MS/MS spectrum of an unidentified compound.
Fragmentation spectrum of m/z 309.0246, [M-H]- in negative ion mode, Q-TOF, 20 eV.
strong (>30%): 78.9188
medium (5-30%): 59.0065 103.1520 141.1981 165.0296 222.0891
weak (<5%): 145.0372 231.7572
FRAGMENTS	78.9188 Br-
FORMULA	C13H15BrN2O2
RDBE	7
SMILES	C=CC(CO)NC(=O)c1cc(Br)cnc1C1CC1
